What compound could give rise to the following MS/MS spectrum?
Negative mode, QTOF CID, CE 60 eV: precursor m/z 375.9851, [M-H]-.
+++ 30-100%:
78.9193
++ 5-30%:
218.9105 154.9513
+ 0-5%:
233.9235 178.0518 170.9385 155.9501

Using [M-H]-, the arithmetic 375.9851 + 1.0073 gives 376.9924 Da for M.
Allowing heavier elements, C13H16BrNO5S fits at -2.3 ppm (RDBE 6).
Going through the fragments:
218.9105 C6H4BrO2S-, loss of C7H11NO3
154.9513 C6H4Br-, loss of C7H11NO5S
78.9193 Br-, loss of C13H15NO5S; bromide
Final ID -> O=S(=O)(NCC1CCCOC1)c1ccc(C(=O)O)cc1Br | C13H16BrNO5S
